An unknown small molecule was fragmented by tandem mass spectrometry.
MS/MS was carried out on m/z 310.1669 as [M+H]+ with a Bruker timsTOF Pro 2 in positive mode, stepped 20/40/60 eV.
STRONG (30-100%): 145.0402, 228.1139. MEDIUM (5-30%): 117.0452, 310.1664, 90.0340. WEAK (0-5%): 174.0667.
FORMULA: C17H19N5O
SMILES: Cc1nccn1C1CCCN(C(=O)c2cn3ccccc3n2)C1
